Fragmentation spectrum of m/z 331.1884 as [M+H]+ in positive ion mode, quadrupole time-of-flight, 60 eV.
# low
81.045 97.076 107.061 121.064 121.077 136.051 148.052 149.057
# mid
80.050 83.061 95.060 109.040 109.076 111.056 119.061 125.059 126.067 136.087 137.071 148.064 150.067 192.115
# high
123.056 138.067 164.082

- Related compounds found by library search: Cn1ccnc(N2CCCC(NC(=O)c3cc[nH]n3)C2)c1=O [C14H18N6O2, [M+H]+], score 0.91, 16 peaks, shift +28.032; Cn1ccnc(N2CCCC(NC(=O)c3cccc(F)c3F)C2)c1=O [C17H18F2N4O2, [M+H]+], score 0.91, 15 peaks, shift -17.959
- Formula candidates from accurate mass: C16H22N6O2 (+2.1 ppm), C15H27ClN4O2 (-3.4 ppm), C20H26O4 (-6.0 ppm), C15H29F3O2S (-8.8 ppm); 37 CHNOPSFCl formulas within 10 ppm
- Determine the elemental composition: C16H22N6O2
- What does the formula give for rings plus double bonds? 9
- Putative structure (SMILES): Cc1cc(C(=O)NC2CCCN(c3nccn(C)c3=O)C2)n(C)n1
